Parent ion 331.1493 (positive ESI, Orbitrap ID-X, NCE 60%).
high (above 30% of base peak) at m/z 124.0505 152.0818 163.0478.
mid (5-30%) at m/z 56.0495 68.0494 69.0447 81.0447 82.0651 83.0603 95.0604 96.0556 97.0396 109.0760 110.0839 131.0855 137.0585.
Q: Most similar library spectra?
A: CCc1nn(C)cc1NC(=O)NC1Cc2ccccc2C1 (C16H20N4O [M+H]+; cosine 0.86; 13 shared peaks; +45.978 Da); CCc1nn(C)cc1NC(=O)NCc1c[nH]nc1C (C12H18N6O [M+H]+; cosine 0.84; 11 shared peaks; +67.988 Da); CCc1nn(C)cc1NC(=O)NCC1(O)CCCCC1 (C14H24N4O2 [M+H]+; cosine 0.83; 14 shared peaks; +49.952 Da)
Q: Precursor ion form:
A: [M+H]+
Q: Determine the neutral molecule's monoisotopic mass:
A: 330.1416
Q: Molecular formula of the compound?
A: C13H17F3N6O
Q: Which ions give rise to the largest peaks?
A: 163.0478 C6H6F3N2+; 152.0818 C7H10N3O+; 124.0505 C5H6N3O+
Q: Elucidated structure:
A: CCc1nn(C)cc1NC(=O)NCc1cc(C(F)(F)F)nn1C
